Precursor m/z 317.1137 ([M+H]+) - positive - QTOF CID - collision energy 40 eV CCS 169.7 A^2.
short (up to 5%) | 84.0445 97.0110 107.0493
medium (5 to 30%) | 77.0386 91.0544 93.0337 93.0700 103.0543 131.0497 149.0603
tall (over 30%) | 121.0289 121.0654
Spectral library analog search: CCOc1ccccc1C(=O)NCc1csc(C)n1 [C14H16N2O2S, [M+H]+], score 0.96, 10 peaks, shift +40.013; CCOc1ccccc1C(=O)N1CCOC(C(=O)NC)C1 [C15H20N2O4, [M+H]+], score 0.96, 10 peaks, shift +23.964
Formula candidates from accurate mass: C16H16N2O5 (+1.6 ppm), C9H13FN8O4 (+6.5 ppm), C9H16F4N6S (-9.2 ppm), C8H19Cl2FN8 (-9.3 ppm); 58 CHNOPSFCl formulas within 10 ppm
Provide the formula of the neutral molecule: C16H16N2O5
Give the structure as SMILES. CCOc1ccccc1C(=O)Nc1cc(C(=O)OC)c[nH]c1=O
